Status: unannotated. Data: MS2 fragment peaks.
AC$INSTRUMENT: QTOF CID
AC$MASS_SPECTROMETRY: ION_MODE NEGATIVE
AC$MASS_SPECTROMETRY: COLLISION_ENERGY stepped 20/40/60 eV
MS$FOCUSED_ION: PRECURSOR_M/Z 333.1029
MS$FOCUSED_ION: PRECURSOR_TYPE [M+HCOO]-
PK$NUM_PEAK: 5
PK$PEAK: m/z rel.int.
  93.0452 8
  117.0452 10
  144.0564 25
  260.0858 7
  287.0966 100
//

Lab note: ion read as [M+HCOO]-, so M = 333.1029 - 44.9982 = 288.1047 Da.
Neutral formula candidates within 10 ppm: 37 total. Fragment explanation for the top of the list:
C14H16N4OS +0.7 ppm, 100%
C9H11F3N8 -4.1 ppm, 100%
C11H14F2N4O3 +4.5 ppm, 100%
C19H13FN2 -5.5 ppm, 100%
Candidates C14H16N4OS and C9H11F3N8 share identical fragment coverage; final call C14H16N4OS (+0.7 ppm, RDBE 9).
Explained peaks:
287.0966 C14H15N4OS-, loss of formic acid from the adduct (CH2O2)
260.0858 C13H14N3OS-, loss of C2H3NO2
144.0564 C8H6N3-, loss of C7H11NO3S
Substructures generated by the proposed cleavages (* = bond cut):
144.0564 *c1cnn(-c2cccnc2)c1
The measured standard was N-{[1-(methylsulfanyl)cyclopropyl]methyl}-1-(pyridin-3-yl)-1H-pyrazole-4-carboxamide (C14H16N4OS), SMILES CSC1(CNC(=O)c2cnn(-c3cccnc3)c2)CC1.
